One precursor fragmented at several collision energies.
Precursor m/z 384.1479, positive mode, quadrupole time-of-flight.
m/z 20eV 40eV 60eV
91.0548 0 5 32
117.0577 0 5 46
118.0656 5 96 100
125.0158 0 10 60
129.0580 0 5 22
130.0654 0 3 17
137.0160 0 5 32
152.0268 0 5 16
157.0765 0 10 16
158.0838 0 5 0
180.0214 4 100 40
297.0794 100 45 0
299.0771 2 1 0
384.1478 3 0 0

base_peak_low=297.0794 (C17H14ClN2O+); base_peak_high=118.0656 (C8H8N+)
What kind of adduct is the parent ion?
[M+H]+
Key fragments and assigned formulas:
297.0794 C17H14ClN2O+, 180.0214 C9H7ClNO+, 157.0765 C10H9N2+, 152.0268 C8H7ClN+, 130.0654 C9H8N+, 129.0580 C9H7N+, 125.0158 C7H6Cl+, 118.0656 C8H8N+
So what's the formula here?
C21H22ClN3O2
2D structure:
Clc1ccc(-c2cnc(CNc3ccccc3CN3CCOCC3)o2)cc1
